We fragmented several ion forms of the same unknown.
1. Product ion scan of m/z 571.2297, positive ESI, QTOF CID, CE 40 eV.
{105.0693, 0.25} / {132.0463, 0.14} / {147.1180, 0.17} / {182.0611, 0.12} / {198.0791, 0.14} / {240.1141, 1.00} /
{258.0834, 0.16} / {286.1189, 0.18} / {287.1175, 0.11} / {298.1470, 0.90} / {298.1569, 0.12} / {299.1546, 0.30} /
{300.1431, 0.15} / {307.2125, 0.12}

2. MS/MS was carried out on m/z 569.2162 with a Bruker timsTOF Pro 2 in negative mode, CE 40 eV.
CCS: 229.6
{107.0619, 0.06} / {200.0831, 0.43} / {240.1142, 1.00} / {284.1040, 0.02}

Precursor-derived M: 285.1112 from 571.2297 as [2M+H]+, 285.1117 from 569.2162 as [2M-H]-.
What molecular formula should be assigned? C15H15N3O3. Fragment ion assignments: from the [2M-H]- precursor, 240.1142 C14H14N3O-; 200.0831 C11H10N3O-; 107.0619 C6H7N2-. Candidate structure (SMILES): O=C(O)Cc1cccc(NC(=O)c2cnn(C3CC3)c2)c1.
